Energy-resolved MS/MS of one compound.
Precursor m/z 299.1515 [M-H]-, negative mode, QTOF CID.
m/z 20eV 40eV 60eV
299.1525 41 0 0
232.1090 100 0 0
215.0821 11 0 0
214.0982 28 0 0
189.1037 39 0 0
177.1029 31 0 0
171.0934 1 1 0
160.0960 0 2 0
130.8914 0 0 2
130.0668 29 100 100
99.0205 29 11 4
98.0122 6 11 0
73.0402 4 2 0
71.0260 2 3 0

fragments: 189.1037 C11H13N2O-, 177.1029 C10H13N2O-, 130.0668 C9H8N-
formula: C16H20N4O2
smiles: Cc1cccc(C)c1NCC(=O)NCc1nc(C2CC2)no1
